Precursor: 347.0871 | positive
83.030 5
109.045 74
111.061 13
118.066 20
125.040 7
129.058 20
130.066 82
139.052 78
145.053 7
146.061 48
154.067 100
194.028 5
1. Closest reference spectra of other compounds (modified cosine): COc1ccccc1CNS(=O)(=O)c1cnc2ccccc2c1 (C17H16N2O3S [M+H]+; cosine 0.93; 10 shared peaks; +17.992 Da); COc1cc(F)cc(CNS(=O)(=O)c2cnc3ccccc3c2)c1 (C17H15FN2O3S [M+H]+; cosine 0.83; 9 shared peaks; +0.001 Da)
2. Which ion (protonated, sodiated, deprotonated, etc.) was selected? [M+H]+
3. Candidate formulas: C17H15FN2O3S (+3.1 ppm), C11H24Cl2N4S2 (-6.1 ppm), C10H18ClF2N4O3P (+7.3 ppm); 113 CHNOPSFCl formulas within 10 ppm
4. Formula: C17H15FN2O3S
5. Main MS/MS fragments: 154.067 C8H9FNO+; 130.066 C9H8N+; 109.045 C7H6F+
6. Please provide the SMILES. O=S(=O)(NCc1cc(F)ccc1OC)c1cnc2ccccc2c1
7. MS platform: Bruker timsTOF Pro 2
8. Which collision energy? 40 eV
9. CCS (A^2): 169.1
